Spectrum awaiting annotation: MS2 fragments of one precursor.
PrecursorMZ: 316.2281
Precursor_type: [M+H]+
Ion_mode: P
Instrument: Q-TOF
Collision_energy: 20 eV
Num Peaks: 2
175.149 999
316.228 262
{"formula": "C20H29NO2", "smiles": "c1c(C(C)(C)C)cc(C)c(CN2C3CCC2C(C(=O)O)C3)c1C"}
